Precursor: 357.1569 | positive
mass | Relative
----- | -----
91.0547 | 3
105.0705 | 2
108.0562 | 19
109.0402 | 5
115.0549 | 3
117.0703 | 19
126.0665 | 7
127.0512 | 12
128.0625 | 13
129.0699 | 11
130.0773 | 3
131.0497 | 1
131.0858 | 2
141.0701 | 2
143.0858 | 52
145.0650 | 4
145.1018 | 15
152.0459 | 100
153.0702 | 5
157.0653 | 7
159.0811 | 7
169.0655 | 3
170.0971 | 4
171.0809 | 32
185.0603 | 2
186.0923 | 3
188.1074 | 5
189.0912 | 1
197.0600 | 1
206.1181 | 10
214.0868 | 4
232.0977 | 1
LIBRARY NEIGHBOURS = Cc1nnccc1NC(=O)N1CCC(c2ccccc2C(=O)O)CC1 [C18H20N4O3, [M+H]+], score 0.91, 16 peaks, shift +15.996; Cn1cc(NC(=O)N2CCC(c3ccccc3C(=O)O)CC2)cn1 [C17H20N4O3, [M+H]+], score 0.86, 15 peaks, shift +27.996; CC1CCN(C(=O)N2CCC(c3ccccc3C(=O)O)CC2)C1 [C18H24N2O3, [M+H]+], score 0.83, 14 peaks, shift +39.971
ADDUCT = [M+H]+
CANDIDATE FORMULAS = C18H20N4O4 (+3.3 ppm), C13H26F2N4OS2 (-5.6 ppm), C12H21N8O3P (+6.2 ppm), C15H21F5N2O2 (-7.6 ppm), C11H25N4O7P (+9.9 ppm); 70 CHNOPSFCl formulas within 10 ppm
FORMULA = C18H20N4O4
SMILES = COc1nccc(NC(=O)N2CCC(c3ccccc3C(=O)O)CC2)n1
INSTRUMENT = Bruker timsTOF Pro 2
COLLISION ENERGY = 40 eV
